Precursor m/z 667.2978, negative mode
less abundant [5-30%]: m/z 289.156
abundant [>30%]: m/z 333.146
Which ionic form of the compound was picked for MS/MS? [2M-H]-. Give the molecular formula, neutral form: C17H22N2O5. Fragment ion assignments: 333.146 C17H21N2O5-; 289.156 C16H21N2O3-. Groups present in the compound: carboxylic acid, amide, benzene ring. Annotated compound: 2,2-dimethyl-2-({[3-(oxolane-2-amido)phenyl]methyl}carbamoyl)acetic acid. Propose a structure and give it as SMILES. CC(C)(C(=O)O)C(=O)NCc1cccc(NC(=O)C2CCCO2)c1. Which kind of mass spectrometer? Bruker timsTOF Pro 2. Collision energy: 20 eV. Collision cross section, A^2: 242.4.
